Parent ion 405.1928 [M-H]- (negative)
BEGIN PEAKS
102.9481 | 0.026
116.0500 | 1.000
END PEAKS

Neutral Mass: 406.2005
Candidate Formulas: C23H26N4O3 (-1.0 ppm), C16H26N10OS (-2.7 ppm), C16H23FN10O2 (+2.8 ppm), C12H29ClF2N8O3 (-4.5 ppm); 50 CHNOPSFCl formulas within 5 ppm
Formula: C23H26N4O3
Fragments: 116.0500 C8H6N-
Smiles: c1c(C2C(C(=O)OCC)=C(C)NC3=C2C(=O)CC(C)(C)C3)nnn1-c1ccccc1
Instrument: Orbitrap ID-X
Collision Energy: NCE 60
